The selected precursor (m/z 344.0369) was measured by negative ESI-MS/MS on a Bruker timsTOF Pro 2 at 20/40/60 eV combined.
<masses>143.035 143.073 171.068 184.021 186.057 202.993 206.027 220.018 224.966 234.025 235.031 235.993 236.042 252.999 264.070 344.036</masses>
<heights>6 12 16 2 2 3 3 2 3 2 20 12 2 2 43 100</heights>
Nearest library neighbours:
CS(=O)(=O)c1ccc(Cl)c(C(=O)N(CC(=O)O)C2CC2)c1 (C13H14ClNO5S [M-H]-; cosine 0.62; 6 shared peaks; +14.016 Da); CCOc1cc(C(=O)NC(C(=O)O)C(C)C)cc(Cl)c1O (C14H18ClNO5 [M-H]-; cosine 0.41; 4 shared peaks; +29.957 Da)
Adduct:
[M-H]-
From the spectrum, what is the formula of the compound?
C14H16ClNO5S
Peak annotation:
264.070 C13H14NO3S-; 235.993 C11H7ClNOS-; 235.031 C11H9NO3S-; 202.993 C8H8ClO2S-
Functional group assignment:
carboxylic acid; amide; sulfone; benzene ring; pyrrolidine; aryl chloride
Give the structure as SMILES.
C(=O)(c1cc(S(=O)(=O)CC)ccc1Cl)N1CCCC1C(=O)O
Identify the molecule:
(2R)-1-[2-chloro-5-(ethanesulfonyl)benzoyl]pyrrolidine-2-carboxylic acid
